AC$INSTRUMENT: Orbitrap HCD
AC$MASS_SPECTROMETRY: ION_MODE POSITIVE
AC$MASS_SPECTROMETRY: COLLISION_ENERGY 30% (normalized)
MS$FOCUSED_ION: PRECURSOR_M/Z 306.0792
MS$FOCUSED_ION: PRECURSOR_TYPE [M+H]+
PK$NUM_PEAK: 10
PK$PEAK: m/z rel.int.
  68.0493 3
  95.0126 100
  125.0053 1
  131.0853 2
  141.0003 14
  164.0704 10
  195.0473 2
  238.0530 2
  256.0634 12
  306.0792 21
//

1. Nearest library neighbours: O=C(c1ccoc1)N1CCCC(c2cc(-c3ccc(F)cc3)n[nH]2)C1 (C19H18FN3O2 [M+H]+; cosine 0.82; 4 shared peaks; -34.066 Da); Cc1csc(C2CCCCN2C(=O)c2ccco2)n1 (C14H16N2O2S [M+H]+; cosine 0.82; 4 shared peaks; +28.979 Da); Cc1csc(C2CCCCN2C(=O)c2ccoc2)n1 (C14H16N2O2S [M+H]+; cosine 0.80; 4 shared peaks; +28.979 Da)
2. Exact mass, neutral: 305.0722
3. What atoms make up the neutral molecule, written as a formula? C15H15NO4S
4. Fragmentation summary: 164.0704 C9H10NO2+, 141.0003 C6H5O2S+, 95.0126 C5H3O2+
5. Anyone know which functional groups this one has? amide; sulfone; benzene ring; pyrrolidine; furan
6. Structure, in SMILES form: O=C(c1ccco1)N1CCC(S(=O)(=O)c2ccccc2)C1
